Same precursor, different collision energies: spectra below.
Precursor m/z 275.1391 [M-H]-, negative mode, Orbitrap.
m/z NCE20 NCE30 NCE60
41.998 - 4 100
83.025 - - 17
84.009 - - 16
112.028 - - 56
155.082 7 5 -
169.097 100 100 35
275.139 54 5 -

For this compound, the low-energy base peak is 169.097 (C8H13N2O2-) and the high-energy base peak is 41.998 (CNO-).
Formula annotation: C15H20N2O3. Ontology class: Organic acids and derivatives / Carboxylic acids and derivatives. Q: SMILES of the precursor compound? CC(C)CC1NC(=O)C(Cc2ccc(O)cc2)NC1=O. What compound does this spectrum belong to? cyclo(L-Tyr-L-Leu).
